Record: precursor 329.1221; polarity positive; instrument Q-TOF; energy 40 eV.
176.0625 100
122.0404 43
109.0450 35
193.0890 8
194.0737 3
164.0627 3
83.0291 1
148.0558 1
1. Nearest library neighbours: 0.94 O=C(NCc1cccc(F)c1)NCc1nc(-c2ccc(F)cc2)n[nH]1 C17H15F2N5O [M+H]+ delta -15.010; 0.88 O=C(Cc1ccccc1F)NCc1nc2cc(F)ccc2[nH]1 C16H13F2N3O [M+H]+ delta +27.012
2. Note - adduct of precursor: [M+H]+
3. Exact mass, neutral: 328.1136
4. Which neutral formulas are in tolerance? C16H19ClF2N2O (-1.7 ppm), C17H14F2N4O (+3.8 ppm), C8H17F5N4O4 (-6.6 ppm); 60 CHNOPSFCl formulas within 10 ppm
5. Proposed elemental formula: C17H14F2N4O
6. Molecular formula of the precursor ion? C17H15F2N4O+
7. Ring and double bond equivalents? 12
8. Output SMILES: c1cc(F)ccc1-c1n[nH]c(CNC(=O)Cc2ccc(F)cc2)n1
